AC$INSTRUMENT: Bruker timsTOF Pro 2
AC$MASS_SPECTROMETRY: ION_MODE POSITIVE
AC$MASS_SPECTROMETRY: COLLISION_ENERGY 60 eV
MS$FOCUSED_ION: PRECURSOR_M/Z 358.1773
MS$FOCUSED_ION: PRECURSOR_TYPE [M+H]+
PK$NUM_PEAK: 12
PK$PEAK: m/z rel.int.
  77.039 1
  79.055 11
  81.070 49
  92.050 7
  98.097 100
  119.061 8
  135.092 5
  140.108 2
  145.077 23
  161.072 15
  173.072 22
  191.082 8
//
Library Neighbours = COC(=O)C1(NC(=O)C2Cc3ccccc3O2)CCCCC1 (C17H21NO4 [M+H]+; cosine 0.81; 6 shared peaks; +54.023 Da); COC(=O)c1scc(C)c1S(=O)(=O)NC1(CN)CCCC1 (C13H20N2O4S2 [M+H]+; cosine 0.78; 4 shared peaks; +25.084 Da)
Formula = C19H23N3O4
Groups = ester, amide, pyridine, pyrimidine
Smiles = O=C(C)NC(C(=O)OCc1cc(=O)n2cc(C)ccc2n1)C1CCCC1
